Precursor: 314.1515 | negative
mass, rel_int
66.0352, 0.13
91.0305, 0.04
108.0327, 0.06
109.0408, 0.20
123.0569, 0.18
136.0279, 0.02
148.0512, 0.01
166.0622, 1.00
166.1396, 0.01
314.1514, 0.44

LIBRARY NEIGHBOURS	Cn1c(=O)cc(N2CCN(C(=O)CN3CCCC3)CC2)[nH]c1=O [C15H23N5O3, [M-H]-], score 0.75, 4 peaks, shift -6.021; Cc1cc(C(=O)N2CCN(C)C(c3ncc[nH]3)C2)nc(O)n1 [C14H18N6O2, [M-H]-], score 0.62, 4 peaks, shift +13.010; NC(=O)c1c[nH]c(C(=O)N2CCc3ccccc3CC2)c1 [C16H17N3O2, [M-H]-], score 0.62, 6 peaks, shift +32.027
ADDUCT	[M-H]-
CANDIDATE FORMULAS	C9H23ClFN7O2 (+0.6 ppm), C17H21N3O3 (+1.5 ppm), C14H22FN3O4 (-2.1 ppm), C11H23F2N3O5 (-5.7 ppm), C10H26FN5OS2 (+7.9 ppm); 34 CHNOPSFCl formulas within 10 ppm
FORMULA	C17H21N3O3
PRECURSOR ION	C17H20N3O3-
RDBE	9
GROUPS	amide; methoxy; benzene ring
NAME	N2-[1-(4-methoxyphenyl)propan-2-yl]-N2-methyl-1H-pyrrole-2,4-dicarboxamide
SMILES	c1[nH]c(C(=O)N(C)C(C)Cc2ccc(OC)cc2)cc1C(N)=O
INSTRUMENT	Bruker timsTOF Pro 2
COLLISION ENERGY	stepped 20/40/60 eV
CCS	180.7
